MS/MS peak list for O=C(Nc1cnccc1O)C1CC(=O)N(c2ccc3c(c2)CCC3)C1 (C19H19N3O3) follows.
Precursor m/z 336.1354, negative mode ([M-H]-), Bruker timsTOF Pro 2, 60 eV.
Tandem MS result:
108.0334[37]
109.0411[100]
119.0252[40]
130.0669[4]
132.0817[6]
135.0205[12]
147.0557[2]
